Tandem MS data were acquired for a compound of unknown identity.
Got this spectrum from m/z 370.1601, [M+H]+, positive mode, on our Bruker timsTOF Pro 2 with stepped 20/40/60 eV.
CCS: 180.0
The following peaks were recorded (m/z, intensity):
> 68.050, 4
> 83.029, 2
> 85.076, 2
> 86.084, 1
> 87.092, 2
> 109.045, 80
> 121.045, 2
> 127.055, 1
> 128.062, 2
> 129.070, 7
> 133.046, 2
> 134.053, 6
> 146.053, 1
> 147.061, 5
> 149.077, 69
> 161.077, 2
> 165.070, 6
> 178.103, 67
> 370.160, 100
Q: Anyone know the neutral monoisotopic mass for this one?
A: 369.1522
Q: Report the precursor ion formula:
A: C17H25FN3O3S+
Q: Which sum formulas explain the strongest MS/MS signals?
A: 178.103 C11H13FN+; 149.077 C10H10F+; 109.045 C7H6F+
Q: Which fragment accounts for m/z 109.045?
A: C7H6F+
Q: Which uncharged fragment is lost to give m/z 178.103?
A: C6H12N2O3S
Q: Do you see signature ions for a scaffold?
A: 109.045 = fluorobenzyl
Q: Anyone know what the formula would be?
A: C17H24FN3O3S
Q: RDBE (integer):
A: 7
Q: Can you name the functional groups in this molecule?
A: amide; tertiary amine; sulfonamide; benzene ring; piperazine; pyrrolidine; aryl fluoride
Q: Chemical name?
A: 2-[2-(4-fluorophenyl)pyrrolidin-1-yl]-1-(4-methanesulfonylpiperazin-1-yl)ethan-1-one
Q: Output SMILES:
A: CS(=O)(=O)N1CCN(C(=O)CN2CCCC2c2ccc(F)cc2)CC1
